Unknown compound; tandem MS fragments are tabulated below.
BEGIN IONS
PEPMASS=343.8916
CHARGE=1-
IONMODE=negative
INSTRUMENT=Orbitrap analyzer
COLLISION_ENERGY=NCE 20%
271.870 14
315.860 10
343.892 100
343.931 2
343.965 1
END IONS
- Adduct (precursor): [M-H]-
- What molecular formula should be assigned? C11H9Br2NO2
- Structure, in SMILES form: CCOC(=O)c1cc2c(Br)cc(Br)cc2[nH]1
- Name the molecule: ethyl 4,6-dibromo-1H-indole-2-carboxylate
